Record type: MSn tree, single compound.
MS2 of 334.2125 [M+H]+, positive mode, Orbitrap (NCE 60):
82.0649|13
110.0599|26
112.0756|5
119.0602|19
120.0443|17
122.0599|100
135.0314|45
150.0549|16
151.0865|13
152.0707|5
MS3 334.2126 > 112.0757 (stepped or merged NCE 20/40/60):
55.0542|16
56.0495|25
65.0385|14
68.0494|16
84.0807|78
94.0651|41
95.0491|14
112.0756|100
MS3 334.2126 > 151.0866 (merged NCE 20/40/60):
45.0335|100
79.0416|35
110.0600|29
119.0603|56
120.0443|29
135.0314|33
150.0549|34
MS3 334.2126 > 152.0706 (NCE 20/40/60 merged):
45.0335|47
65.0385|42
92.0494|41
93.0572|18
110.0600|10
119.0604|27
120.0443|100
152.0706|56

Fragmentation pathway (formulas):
C18H28N3O3+ -(C12H18N2O2)-> C6H10NO+
C18H28N3O3+ -(C10H17NO2)-> C8H11N2O+
C18H28N3O3+ -(C10H18N2O)-> C8H10NO2+
1. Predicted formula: C18H27N3O3
2. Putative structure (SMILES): COC(=O)C(c1cccnc1)N1CCC(CO)(NCC2CC2)CC1
